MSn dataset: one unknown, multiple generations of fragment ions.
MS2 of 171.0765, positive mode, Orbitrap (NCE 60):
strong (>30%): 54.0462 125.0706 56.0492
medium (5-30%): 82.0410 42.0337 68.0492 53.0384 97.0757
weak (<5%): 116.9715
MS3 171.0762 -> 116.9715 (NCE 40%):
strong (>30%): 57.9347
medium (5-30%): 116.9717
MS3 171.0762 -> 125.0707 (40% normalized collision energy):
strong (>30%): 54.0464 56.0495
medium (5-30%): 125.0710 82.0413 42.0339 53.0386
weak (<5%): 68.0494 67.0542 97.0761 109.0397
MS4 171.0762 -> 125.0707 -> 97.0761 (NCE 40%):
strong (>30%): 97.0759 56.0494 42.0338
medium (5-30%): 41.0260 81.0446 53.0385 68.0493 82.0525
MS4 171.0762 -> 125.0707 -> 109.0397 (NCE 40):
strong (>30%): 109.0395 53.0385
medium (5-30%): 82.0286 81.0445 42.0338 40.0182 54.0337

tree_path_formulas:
C7H11N2O3+ -(CH2O2)-> C6H9N2O+ -(CO)-> C5H9N2+
C7H11N2O3+ -(CH2O2)-> C6H9N2O+ -(CH4)-> C5H5N2O+
{"adduct": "[M+H]+", "formula": "C7H10N2O3", "smiles": "CC1=NN(C)C(=O)C1CC(=O)O"}
